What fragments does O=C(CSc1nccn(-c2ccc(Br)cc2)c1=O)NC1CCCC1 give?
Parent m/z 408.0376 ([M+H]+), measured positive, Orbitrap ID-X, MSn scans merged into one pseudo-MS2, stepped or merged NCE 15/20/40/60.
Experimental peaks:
Abundant | 156.0680,294.9536,322.9483
Less abundant | 117.0572,155.0602,408.0372
Low abundance | 102.0463,129.0572,130.0651,188.0402,222.9867,266.9587
